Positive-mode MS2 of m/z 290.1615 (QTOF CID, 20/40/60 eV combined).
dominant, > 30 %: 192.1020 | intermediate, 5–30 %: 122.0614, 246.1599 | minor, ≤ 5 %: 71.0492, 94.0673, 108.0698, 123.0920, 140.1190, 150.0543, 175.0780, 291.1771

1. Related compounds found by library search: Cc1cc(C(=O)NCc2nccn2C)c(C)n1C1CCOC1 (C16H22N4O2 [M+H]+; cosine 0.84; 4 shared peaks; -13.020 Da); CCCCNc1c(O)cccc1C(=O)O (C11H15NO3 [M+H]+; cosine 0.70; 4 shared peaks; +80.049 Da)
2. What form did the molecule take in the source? [M+H]+
3. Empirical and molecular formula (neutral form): C14H19N5O2
4. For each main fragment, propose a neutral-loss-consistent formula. 122.0614 C7H8NO+
5. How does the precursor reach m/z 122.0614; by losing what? C7H12N4O
6. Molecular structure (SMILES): Cc1cc(C(=O)NCc2nnc[nH]2)c(C)n1C1CCOC1
7. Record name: 2,5-dimethyl-1-(oxolan-3-yl)-N-[(4H-1,2,4-triazol-3-yl)methyl]-1H-pyrrole-3-carboxamide
